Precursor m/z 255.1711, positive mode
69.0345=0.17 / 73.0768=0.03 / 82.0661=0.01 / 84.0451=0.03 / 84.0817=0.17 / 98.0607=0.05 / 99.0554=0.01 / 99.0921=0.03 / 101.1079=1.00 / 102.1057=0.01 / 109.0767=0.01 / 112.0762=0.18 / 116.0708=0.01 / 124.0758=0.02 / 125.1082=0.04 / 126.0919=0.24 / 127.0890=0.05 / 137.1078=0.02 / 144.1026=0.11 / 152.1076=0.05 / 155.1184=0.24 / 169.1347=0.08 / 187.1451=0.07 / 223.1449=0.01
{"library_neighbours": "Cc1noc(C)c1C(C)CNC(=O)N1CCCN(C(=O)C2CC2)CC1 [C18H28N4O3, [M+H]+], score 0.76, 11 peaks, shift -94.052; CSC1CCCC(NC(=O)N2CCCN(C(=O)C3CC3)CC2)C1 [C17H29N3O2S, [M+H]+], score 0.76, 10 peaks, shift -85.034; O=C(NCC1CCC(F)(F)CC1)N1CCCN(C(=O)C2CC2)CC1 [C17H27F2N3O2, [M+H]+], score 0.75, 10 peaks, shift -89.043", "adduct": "[M+H]+", "formula": "C13H22N2O3", "fragments": "169.1347 C9H17N2O+, 155.1184 C8H15N2O+, 144.1026 C7H14NO2+, 126.0919 C7H12NO+, 112.0762 C6H10NO+, 101.1079 C5H13N2+, 84.0817 C5H10N+, 69.0345 C4H5O+", "smiles": "COCCC(=O)N1CCCN(C(=O)C2CC2)CC1", "instrument": "Bruker timsTOF Pro 2", "collision_energy": "40 eV", "ccs": "153.1"}
